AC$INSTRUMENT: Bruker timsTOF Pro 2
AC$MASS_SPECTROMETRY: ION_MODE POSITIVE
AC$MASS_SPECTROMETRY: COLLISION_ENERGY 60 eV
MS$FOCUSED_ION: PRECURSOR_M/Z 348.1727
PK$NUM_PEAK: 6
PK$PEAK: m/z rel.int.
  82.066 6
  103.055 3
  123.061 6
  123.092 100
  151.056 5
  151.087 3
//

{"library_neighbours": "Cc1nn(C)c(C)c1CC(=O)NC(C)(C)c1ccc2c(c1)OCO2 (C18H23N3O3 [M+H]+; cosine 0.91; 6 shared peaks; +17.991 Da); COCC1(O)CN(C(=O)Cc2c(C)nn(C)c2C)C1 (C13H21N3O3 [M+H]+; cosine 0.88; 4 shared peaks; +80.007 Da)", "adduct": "[M+H]+", "formula": "C18H22FN3O3", "fragments": "151.056 C9H8FO+, 123.061 C8H8F+", "smiles": "n1(C)nc(C)c(CC(=O)NCCc2cc(F)cc3c2OCOC3)c1C"}
